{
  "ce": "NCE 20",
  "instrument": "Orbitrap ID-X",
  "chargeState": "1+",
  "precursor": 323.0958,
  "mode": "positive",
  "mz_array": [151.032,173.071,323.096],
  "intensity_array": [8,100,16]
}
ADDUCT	[M+H-H2O]+
NEUTRAL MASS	340.0979
FORMULA	C19H17ClN2O2
PRECURSOR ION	C19H16ClN2O+
